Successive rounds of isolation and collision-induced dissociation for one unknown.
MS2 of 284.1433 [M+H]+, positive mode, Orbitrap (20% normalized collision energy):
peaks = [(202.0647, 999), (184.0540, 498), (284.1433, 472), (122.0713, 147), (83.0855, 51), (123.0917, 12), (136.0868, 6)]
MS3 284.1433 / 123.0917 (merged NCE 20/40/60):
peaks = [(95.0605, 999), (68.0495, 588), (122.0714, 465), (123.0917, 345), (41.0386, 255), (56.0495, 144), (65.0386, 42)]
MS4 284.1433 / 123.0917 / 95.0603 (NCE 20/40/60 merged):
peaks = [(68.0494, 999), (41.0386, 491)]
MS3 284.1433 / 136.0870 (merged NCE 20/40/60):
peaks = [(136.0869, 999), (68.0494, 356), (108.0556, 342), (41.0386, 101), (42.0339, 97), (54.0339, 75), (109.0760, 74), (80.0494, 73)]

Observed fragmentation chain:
C13H22N3O2S+, minus C6H12O2S gives C7H10N3+
{"formula": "C13H21N3O2S", "smiles": "O=S(=O)(CCn1cc(C2CC2)nn1)C1CCCCC1"}
